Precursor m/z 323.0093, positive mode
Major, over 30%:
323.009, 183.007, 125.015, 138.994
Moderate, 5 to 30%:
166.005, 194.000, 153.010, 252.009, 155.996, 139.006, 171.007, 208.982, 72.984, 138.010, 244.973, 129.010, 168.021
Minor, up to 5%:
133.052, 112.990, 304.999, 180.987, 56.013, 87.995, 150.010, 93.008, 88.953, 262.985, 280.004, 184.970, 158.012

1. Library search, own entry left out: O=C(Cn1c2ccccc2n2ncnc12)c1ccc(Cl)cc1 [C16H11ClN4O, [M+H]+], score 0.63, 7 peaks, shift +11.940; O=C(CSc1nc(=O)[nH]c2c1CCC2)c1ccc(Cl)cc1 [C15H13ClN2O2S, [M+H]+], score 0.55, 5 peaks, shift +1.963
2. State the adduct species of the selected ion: [M+H]+
3. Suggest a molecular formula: C13H8Cl2N4O2
4. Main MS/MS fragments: 304.999 C13H7Cl2N4O+; 183.007 C6H4ClN4O+; 171.007 C5H4ClN4O+; 153.010 C8H6ClO+; 138.994 C7H4ClO+; 125.015 C7H6Cl+
5. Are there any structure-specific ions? 125.015 = chlorobenzyl
6. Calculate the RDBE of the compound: 11
7. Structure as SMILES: O=C(Cn1nc2ccc(Cl)nn2c1=O)c1ccc(Cl)cc1
8. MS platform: Orbitrap ID-X
9. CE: merged NCE 20/30/60
